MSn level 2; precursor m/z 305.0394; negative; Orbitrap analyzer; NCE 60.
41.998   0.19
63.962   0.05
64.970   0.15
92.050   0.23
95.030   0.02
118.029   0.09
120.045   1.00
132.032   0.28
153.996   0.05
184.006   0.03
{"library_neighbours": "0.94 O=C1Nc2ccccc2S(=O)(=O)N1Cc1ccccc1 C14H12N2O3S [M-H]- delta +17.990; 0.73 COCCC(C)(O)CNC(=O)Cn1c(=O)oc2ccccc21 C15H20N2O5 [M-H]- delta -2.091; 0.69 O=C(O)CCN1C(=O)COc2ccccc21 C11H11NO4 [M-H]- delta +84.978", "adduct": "[M-H]-", "formula": "C14H11FN2O3S", "diagnostic_ions": "41.998 = cyanate", "name": "2-[(4-fluorophenyl)methyl]-3,4-dihydro-2H-1lambda6,2,4-benzothiadiazine-1,1,3-trione", "smiles": "c12ccccc1NC(=O)N(Cc1ccc(F)cc1)S2(=O)=O"}
